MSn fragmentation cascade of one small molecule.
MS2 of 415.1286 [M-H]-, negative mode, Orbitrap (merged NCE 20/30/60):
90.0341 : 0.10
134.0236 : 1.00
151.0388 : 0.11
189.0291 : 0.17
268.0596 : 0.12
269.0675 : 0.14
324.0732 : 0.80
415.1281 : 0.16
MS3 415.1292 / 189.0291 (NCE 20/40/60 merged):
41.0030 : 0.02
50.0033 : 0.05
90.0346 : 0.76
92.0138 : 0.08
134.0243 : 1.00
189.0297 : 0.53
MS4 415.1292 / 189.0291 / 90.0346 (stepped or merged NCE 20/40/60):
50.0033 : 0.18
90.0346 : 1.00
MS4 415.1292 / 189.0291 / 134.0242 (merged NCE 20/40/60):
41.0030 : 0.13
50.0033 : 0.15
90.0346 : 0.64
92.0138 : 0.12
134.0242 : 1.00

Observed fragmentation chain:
C24H19N2O5-, minus C15H14O2 gives C9H5N2O3-, minus C2HNO gives C7H4NO2-
{"formula": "C24H20N2O5", "smiles": "COC(=O)c1ccc(Oc2cn[nH]c2-c2ccc(OCc3ccccc3)cc2O)cc1"}
